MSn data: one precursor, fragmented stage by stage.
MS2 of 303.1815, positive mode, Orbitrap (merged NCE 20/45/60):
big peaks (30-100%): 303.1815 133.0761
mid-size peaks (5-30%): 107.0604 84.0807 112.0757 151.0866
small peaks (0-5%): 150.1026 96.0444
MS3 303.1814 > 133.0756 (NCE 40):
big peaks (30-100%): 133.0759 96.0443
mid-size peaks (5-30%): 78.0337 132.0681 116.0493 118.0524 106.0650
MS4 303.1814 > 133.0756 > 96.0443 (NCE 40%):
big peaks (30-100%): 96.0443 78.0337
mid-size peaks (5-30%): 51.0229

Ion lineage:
C16H23N4O2+ -(C8H14N2O2)-> C8H9N2+
Adduct: [M+H]+
Formula: C16H22N4O2
Smiles: CC(=O)N1CCC(C(=O)NC2CN(c3ccccn3)C2)CC1
